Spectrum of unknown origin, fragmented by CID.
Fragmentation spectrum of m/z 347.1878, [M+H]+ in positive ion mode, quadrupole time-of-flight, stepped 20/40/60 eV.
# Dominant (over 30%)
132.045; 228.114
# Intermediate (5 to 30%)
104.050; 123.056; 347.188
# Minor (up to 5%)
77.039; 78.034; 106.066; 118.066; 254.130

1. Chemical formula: C21H22N4O
2. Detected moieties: amide; aniline nitrogen; benzene ring; pyrazole
3. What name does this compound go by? N-{2-[(2,3-dihydro-1H-indol-1-yl)methyl]phenyl}-1,3-dimethyl-1H-pyrazole-5-carboxamide
4. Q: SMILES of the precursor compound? Cc1cc(C(=O)Nc2ccccc2CN2CCc3ccccc32)n(C)n1
